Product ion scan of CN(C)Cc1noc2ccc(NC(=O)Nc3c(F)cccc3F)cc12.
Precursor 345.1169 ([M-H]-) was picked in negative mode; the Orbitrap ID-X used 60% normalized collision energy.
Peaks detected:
88.0184 7
108.0246 3
128.0306 91
132.0318 100
